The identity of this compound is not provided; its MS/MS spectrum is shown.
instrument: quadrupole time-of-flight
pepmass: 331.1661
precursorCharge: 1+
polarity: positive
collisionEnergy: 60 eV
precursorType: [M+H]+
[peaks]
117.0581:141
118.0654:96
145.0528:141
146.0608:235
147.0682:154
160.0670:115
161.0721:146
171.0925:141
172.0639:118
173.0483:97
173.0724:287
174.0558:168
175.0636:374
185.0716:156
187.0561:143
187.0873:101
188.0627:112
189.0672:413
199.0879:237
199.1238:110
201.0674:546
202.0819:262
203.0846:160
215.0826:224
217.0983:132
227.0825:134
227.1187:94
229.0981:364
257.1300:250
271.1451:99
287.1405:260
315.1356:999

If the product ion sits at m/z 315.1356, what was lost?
CH4
Predicted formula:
C18H22N2O4
What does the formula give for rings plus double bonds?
9
Please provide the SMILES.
COc1cc2nccc(N3CCCC(CC(=O)O)C3)c2cc1OC
